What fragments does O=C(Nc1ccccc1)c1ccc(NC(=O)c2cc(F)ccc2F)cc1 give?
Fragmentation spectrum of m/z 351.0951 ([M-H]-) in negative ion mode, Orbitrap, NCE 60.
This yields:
mz height Annotation
41.9979 8.1 CNO-
73.0076 4.3 C6H-
92.0497 44.0 C6H6N-
93.0138 100.0 C6H2F-
113.0199 68.3 C6H3F2-
118.0290 17.3 C7H4NO-
237.0655 5.0 C14H9N2O2-
